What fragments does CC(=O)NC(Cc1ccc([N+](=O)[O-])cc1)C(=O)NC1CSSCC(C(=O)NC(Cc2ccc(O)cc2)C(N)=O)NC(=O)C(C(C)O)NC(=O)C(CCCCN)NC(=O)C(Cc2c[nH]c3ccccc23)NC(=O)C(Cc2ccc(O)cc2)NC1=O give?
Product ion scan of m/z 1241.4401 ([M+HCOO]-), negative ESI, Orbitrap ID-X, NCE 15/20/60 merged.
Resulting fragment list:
• {99.020, 100}
• {111.020, 41}
• {113.035, 39}
• {119.050, 57}
• {125.035, 41}
• {136.040, 48}
• {162.056, 31}
• {184.109, 50}
• {227.115, 62}
